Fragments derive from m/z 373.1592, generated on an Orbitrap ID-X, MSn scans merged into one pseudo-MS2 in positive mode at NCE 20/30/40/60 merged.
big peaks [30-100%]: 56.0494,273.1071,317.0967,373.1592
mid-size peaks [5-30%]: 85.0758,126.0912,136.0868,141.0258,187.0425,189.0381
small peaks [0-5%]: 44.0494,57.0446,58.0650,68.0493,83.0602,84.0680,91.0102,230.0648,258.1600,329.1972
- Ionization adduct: [M+H]+
- Losses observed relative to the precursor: C4H8 (butene) to 317.0967; C5H8O2 (a Boc group, as isobutene + CO2) to 273.1071
- Elemental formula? C15H19F3N6O2
- Identify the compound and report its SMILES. CC(C)(C)OC(=O)N1CCN(c2ccc3nnc(C(F)(F)F)n3n2)CC1
- Best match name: tert-butyl 4-[3-(trifluoromethyl)-[1,2,4]triazolo[4,3-b]pyridazin-6-yl]piperazine-1-carboxylate
